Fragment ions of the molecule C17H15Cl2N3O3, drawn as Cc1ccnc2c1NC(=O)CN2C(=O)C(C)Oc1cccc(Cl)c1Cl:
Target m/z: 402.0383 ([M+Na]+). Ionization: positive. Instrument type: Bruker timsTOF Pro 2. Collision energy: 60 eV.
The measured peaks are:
86.060 : 100; 123.001 : 9; 125.017 : 7; 190.100 : 7; 150.998 : 6; 162.101 : 5; 150.994 : 5; 190.094 : 4; 218.091 : 4; 190.102 : 3; 134.070 : 3; 121.072 : 3
